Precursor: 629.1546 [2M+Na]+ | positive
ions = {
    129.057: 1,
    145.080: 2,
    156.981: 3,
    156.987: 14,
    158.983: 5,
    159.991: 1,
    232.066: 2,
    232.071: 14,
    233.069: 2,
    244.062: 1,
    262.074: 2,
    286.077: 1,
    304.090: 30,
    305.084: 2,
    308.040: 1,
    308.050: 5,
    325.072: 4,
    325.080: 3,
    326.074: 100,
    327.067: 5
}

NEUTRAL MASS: 303.0819
FORMULA: C15H11F2N3O2
RDBE: 11
SMILES: O=C1CCN(C(=O)c2ncc(F)cc2F)c2ccccc2N1
INSTRUMENT: Bruker timsTOF Pro 2
COLLISION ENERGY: 20/40/60 eV combined
CCS: 224.2
